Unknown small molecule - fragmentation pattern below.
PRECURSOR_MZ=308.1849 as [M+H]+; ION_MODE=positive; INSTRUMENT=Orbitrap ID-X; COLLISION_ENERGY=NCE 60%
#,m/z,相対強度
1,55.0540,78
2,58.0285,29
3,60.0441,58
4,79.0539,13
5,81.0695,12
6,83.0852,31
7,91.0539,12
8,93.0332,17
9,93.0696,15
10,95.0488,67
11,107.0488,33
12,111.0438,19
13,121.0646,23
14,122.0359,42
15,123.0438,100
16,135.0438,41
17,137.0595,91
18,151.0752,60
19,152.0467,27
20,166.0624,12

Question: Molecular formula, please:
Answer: C17H25NO4
Question: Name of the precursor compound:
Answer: N-cyclohexyl-2-[2-ethoxy-4-(hydroxymethyl)phenoxy]acetamide
Question: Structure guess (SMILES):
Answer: C(O)c1ccc(OCC(=O)NC2CCCCC2)c(OCC)c1
